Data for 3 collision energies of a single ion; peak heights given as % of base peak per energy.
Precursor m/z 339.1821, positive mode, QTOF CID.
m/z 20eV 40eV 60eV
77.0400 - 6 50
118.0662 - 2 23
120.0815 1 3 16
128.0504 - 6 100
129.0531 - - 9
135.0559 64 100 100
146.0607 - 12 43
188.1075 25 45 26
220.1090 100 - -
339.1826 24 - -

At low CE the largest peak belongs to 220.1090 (C11H14N3O2+); by high CE, 135.0559 (C7H7N2O+) is largest.
Note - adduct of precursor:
[M+H]+
MolecularFormula:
C19H22N4O2
Annotation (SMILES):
O=C(NCCCC(=O)N1CCc2ccccc21)c1cc(C2CC2)[nH]n1
